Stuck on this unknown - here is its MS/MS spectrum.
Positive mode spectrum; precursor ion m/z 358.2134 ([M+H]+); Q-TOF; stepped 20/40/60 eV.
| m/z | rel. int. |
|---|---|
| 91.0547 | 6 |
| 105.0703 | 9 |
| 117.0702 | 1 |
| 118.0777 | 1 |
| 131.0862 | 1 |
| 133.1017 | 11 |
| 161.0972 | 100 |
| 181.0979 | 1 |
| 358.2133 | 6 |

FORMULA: C20H27N3O3
SMILES: CCc1noc(C2(NC(=O)c3cccc(C(C)(C)C)c3)CCOCC2)n1
